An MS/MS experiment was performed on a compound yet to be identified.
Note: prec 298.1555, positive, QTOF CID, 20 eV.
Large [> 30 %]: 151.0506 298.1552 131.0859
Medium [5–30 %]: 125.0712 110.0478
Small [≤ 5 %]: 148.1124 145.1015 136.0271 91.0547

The [M+H]+ assignment implies a neutral mass of 298.1555 - 1.0073 = 297.1482 Da.
Neutral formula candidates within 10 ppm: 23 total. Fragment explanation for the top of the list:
C17H19N3O2 +1.7 ppm, 100%
C14H20FN3O3 -2.2 ppm, 100%
C14H23N3O2S -9.7 ppm, 100%
Tied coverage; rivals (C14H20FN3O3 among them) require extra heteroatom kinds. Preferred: C17H19N3O2, +1.7 ppm, RDBE 10.
Product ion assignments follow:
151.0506 C7H7N2O2+, loss of C10H13N
148.1124 C10H14N+, loss of C7H6N2O2
131.0859 C10H11+, loss of C7H9N3O2
125.0712 C6H9N2O+, loss of C11H11NO
110.0478 C5H6N2O+, loss of C12H14NO
Substructure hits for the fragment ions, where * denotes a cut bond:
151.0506 *C(=O)Nc1cccnc1OC
148.1124 *NC(c1ccccc1)C1CC1
131.0859 *C(c1ccccc1)C1CC1
125.0712 *Nc1cccnc1OC
Structure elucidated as COc1ncccc1NC(=O)NC(c1ccccc1)C1CC1; its formula is C17H19N3O2.
